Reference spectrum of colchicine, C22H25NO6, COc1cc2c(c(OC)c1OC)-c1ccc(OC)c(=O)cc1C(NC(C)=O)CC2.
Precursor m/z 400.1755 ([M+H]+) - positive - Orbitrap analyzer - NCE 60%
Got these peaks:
{"m_z": [223.075, 224.083, 235.075, 237.091, 239.106, 251.070, 252.078, 267.101, 283.096, 295.096, 300.124, 311.092], "intensity": [297, 343, 394, 271, 342, 430, 320, 1000, 315, 462, 263, 262]}
